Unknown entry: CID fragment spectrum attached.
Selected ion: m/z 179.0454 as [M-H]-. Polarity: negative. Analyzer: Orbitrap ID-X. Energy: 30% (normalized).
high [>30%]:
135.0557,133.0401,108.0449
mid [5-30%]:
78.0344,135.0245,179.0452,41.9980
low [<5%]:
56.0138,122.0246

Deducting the [M-H]- adduct from the precursor gives 179.0454 + 1.0073 = 180.0527 Da.
2 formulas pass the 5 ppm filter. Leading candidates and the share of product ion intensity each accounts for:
C6H10F2N2S -3.3 ppm, 6%
C8H8N2O3 -4.5 ppm, 93%
No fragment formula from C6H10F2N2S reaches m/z 135.0557, yet C8H8N2O3 explains it as C7H7N2O-.
The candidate C8H8N2O3 wins on explained fragment intensity; error -4.5 ppm, RDBE 6.
Working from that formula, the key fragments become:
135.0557 C7H7N2O-, loss of carbon dioxide (CO2)
133.0401 C7H5N2O-, loss of formic acid (or H2O + CO) (CH2O2)
108.0449 C6H6NO-, loss of C2HNO2
78.0344 C5H4N-, loss of C3H3NO3
41.9980 CNO-, loss of C7H7NO2; cyanate
Answer: Nicotinuric acid; C8H8N2O3; O=C(O)CNC(=O)c1cccnc1
Name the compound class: Amino acids, peptides, and analogues
